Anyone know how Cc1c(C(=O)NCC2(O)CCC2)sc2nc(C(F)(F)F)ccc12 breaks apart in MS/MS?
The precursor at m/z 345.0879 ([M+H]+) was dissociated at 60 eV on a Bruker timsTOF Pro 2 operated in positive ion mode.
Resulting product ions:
strong (>30%): 152.0314 172.0374 196.0035 216.0095 244.0040
medium (5-30%): 146.0064 147.0136 166.0128 198.0185
weak (<5%): 102.0348 148.0218
CCS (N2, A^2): 179.1
